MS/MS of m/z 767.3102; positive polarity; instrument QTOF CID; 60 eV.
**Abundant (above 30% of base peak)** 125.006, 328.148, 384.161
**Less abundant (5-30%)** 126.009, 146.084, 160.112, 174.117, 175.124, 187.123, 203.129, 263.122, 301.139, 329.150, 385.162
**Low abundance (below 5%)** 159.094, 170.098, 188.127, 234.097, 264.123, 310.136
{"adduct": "[2M+H]+", "formula": "C18H21N7OS", "groups": "amide; pyrrolidine; thiophene", "smiles": "Cc1cscc1C(=O)NCC12CCCC1CN(c1ccc3nnnn3n1)C2"}
